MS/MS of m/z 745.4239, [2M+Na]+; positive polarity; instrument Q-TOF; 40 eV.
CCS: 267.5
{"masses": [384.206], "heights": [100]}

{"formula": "C20H28FN3O2", "fragments": "384.206 C20H28FN3NaO2+"}
